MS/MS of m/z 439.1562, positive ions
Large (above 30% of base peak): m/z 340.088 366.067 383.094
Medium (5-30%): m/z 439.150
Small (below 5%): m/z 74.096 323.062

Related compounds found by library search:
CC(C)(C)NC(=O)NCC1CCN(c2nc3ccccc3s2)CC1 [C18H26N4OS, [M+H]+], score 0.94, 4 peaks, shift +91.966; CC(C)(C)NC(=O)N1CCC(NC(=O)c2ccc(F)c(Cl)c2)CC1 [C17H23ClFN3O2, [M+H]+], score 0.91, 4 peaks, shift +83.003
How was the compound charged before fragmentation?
[M+H]+
Give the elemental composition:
C20H27ClN4O3S
What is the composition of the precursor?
C20H28ClN4O3S+
What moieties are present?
sulfonamide; urea; benzene ring; piperidine; aryl chloride
Tentative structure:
CC1=C(c2ccc(Cl)cc2)S(=O)(=O)N=C1N1CCC(NC(=O)NC(C)(C)C)CC1
Compound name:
1-{1-[5-(4-CHLOROPHENYL)-4-METHYL-1,1-DIOXIDO-3-ISOTHIAZOLYL]-4-PIPERIDINYL}-3-(2-METHYL-2-PROPANYL)UREA
Instrument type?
Orbitrap ID-X
CE:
NCE 15%
